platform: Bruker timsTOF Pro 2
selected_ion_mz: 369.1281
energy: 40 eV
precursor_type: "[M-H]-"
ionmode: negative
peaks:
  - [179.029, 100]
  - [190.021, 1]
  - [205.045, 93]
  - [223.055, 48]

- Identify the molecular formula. C20H22N2O3S
- Can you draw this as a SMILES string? CCC(C(=O)OC(C)c1nc2sc(C)c(C)c2c(=O)[nH]1)c1ccccc1
